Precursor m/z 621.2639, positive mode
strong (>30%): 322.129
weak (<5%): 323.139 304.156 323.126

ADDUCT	[2M+Na]+
NEUTRAL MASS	299.1382
FORMULA	C15H17N5O2
INSTRUMENT	Bruker timsTOF Pro 2
COLLISION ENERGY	20 eV
CCS	237.2
